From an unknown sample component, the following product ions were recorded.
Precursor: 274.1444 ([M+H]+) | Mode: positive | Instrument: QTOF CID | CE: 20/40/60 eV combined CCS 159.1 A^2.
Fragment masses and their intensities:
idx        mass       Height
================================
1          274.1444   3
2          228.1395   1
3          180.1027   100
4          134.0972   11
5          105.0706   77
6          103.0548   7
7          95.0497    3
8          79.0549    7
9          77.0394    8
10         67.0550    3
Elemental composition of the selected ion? C16H20NO3+
Looking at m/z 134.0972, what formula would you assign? C9H12N+
The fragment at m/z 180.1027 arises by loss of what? C6H6O
Diagnostic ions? 77.0394 = phenyl
Assigned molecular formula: C16H19NO3
Sum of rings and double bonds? 8
Enter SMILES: O=C(O)CN(CCc1ccccc1)C(=O)C1CC=CC1
